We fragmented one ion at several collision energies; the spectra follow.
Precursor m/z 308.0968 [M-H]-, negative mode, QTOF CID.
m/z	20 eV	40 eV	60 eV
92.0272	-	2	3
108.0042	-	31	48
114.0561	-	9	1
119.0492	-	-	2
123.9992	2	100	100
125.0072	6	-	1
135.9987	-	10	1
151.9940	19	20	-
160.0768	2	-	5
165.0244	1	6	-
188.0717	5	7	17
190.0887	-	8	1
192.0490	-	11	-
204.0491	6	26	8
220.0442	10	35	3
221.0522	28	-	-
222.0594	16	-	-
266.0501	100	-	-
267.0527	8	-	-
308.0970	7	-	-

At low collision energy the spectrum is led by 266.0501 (C12H12NO4S-); at high energy, 123.9992 (C6H4OS-) takes over.
- Annotate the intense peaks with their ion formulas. 266.0501 C12H12NO4S-, 222.0594 C11H12NO2S-, 221.0522 C11H11NO2S-, 220.0442 C11H10NO2S-, 204.0491 C11H10NOS-, 192.0490 C10H10NOS-, 188.0717 C11H10NO2-, 151.9940 C7H4O2S-
- Molecular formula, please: C15H19NO4S
- Enter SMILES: CC(C)S(=O)c1ccc(C(=O)N2CCCC2C(=O)O)cc1
